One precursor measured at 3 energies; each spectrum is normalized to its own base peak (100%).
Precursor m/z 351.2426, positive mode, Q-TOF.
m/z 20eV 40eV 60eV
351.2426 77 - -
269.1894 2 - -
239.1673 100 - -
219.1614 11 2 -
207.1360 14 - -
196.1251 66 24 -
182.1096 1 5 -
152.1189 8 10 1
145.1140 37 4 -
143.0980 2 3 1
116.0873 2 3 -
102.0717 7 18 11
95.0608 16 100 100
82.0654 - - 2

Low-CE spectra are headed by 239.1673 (C12H20FN4+); high-CE spectra are headed by 95.0608 (C5H7N2+).
{"adduct": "[M+H]+", "fragments": "239.1673 C12H20FN4+, 219.1614 C12H19N4+, 207.1360 C9H15N6+, 196.1251 C10H15FN3+, 152.1189 C8H14N3+, 145.1140 C7H14FN2+, 102.0717 C5H9FN+, 95.0608 C5H7N2+", "formula": "C16H27FN8", "smiles": "CCCn1nnnc1CN(C)CC1CC(F)CN1Cc1ccnn1C"}
